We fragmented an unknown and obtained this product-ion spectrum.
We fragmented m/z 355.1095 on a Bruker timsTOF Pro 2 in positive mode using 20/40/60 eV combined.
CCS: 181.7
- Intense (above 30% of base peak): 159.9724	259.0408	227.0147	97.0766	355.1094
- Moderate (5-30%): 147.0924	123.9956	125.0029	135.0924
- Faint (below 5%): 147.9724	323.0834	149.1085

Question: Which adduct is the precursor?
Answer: [M+H]+
Question: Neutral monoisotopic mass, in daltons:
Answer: 354.1014
Question: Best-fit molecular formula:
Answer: C16H20Cl2N4O
Question: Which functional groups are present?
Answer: methoxy; tertiary amine; pyridine; pyrrolidine; imidazole; aryl chloride
Question: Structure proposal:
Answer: N1(Cc2ncc(Cl)cc2Cl)CC(OC)CC1c1nc(C)c(C)[nH]1
